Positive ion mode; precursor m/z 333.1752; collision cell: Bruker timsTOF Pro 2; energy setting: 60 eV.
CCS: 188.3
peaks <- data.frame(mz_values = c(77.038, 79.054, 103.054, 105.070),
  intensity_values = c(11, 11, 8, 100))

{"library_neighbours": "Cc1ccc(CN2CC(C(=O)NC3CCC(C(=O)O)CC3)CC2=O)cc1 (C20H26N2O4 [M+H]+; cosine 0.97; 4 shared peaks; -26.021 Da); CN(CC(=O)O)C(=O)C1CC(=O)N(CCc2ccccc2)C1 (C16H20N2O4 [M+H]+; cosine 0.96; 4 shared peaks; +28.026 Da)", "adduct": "[M+H]+", "formula": "C17H24N4OS", "diagnostic_ions": "77.038 = phenyl", "smiles": "Cc1cccc(CN(C)CC(=O)Nc2nnc(CC(C)C)s2)c1"}
